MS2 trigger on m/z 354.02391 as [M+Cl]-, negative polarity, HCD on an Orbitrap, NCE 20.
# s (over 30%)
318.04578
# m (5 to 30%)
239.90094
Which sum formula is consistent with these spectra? C15H14ClN3OS. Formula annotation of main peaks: 318.04578 C15H13ClN3OS-. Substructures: alcohol; benzene ring; thiophene; pyrimidine; aryl chloride. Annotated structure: OC(CCNc1ncnc2ccc(Cl)cc12)c1ccsc1.
